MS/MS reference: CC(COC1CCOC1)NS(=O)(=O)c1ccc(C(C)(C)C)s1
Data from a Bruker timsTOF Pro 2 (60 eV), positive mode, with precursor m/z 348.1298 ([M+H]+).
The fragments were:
71.050 74 C4H7O+
77.039 331
79.055 204 C6H7+
91.055 701
93.071 244 C7H9+
95.086 68 C7H11+
97.011 135
99.027 127
103.055 134
105.071 295
106.078 110
111.027 189
112.034 143
123.027 45 C7H7S+
124.035 97 C7H8S+
127.058 999 C7H11S+
203.020 54 C8H11O2S2+
CCS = 180.3
